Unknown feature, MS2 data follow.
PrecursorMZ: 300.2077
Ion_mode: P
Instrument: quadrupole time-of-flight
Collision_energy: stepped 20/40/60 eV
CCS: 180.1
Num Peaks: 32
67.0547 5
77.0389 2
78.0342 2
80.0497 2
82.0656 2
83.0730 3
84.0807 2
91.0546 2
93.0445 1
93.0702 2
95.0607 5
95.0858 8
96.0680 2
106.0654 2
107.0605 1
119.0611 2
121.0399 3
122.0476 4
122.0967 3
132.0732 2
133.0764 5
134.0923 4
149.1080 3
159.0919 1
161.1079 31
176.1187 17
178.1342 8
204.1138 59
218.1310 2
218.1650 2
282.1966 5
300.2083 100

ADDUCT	[M+H]+
FORMULA	C18H25N3O
SMILES	O=C(Nc1ccc(N2CCCCC2)cn1)C(C1CC1)C1CC1
